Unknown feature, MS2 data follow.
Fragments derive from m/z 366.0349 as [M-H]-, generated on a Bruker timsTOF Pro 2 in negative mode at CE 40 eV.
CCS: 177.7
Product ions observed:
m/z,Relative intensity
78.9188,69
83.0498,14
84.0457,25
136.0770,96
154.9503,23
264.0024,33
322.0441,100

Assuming [M-H]-, what neutral mass results? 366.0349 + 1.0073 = 367.0422 Da.
The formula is C16H18BrNO4 (+0.7 ppm, RDBE 8).
Identify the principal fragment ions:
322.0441 C15H17BrNO2-, loss of carbon dioxide (CO2)
264.0024 C12H11BrNO-, loss of C4H6O3
136.0770 C8H10NO-, loss of C8H7BrO3
84.0457 C4H6NO-, loss of C12H11BrO3
78.9188 Br-, loss of C16H17NO4; bromide
The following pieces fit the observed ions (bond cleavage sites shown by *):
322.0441 *C1CC1C(=O)NC1(c2ccc(Br)cc2)CCOCC1
84.0457 *NC(=O)C1CC1*
Structure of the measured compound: 2-{[4-(4-bromophenyl)oxan-4-yl]carbamoyl}cyclopropane-1-carboxylic acid, C16H18BrNO4, O=C(O)C1CC1C(=O)NC1(c2ccc(Br)cc2)CCOCC1.
